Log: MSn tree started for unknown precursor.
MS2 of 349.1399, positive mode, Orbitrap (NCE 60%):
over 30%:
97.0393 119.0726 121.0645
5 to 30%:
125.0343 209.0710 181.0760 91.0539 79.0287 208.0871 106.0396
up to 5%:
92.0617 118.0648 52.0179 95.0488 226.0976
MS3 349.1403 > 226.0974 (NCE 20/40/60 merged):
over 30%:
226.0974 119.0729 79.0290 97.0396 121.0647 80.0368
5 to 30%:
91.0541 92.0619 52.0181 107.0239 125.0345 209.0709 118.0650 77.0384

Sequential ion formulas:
C18H17N6O2+ -(C5H5N3O)-> C13H12N3O+
1. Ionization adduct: [M+H]+
2. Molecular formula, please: C18H16N6O2
3. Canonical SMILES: O=C(NCc1cccc(CNC(=O)c2cnccn2)c1)c1cnccn1
